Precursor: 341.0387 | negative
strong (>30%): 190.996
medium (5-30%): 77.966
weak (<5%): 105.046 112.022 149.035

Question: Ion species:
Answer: [M-H]-
Question: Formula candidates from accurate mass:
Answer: C12H14N4O4S2 (+1.0 ppm), C17H12Cl2N4 (+6.1 ppm), C13H14ClF3O5 (-6.5 ppm), C14H18ClF3S2 (-9.0 ppm); 132 CHNOPSFCl formulas within 10 ppm
Question: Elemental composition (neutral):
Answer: C12H14N4O4S2
Question: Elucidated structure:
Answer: n1cccnc1CC(NS(=O)(=O)c1cnc(CC)s1)C(=O)O
Question: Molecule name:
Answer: 2-(2-ethyl-1,3-thiazole-5-sulfonamido)-3-(pyrimidin-2-yl)propanoic acid
Question: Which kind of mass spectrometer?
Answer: Bruker timsTOF Pro 2
Question: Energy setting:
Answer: stepped 20/40/60 eV
Question: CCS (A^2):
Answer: 172.1
